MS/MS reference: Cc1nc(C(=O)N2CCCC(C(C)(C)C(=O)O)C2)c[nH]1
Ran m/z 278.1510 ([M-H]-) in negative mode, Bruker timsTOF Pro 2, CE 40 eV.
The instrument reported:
81.046 223
170.119 999
234.160 79
278.153 29
Collision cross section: 164.6
